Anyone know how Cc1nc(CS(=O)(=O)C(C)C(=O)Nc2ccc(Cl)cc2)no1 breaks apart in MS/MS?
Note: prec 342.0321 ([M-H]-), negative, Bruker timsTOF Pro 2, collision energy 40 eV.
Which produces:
83.0249 9
109.0406 15
126.0112 100
151.0066 31
182.0369 2
195.0337 4
222.0442 2
